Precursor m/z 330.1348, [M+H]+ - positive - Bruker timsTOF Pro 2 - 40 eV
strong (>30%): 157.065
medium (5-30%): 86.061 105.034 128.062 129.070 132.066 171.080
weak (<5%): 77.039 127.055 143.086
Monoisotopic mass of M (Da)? 329.1263
Elemental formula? C18H19NO5
Which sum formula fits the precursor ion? C18H20NO5+
Number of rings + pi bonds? 10
Structural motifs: carboxylic acid; amide; benzene ring; morpholine; furan
Connectivity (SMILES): O=C(O)C1CN(C(=O)CCc2ccc(-c3ccccc3)o2)CCO1
